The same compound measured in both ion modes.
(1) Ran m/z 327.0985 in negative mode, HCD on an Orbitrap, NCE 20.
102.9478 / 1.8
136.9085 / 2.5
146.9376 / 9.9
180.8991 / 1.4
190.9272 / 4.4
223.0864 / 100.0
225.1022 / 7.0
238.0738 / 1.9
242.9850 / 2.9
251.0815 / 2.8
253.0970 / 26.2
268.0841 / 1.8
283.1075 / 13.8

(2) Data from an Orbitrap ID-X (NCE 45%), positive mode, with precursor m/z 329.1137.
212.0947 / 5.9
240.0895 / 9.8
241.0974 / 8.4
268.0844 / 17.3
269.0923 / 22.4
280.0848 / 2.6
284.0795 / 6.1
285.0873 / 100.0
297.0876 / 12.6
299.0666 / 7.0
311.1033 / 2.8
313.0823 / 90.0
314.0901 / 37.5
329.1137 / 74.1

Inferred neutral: 328.1058 from 327.0985 as [M-H]-, 328.1064 from 329.1137 as [M+H]+
FORMULA	C17H16N2O5
FRAGMENTS	from the [M+H]+ precursor, 314.0901 C16H14N2O5+; 313.0823 C16H13N2O5+; 285.0873 C15H13N2O4+; 269.0923 C15H13N2O3+; 268.0844 C15H12N2O3+
CLASS	Naphthyridines
SMILES	C(=O)(O)c1c(C)nc(C)c2c(O)nc3cc(OC)c(OC)cc3c12
